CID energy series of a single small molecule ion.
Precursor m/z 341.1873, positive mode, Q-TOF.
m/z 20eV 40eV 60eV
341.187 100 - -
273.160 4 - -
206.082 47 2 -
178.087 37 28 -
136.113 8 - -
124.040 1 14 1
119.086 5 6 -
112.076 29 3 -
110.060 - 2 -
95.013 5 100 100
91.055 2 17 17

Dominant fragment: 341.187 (C20H25N2O3+) at low energy, 95.013 (C5H3O2+) at high energy.
Which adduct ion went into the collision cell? [M+H]+
Give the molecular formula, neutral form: C20H24N2O3
Candidate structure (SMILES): CC(CNC(=O)C1CCN(C(=O)c2ccco2)CC1)c1ccccc1
Compound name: 1-(furan-2-carbonyl)-N-(2-phenylpropyl)piperidine-4-carboxamide
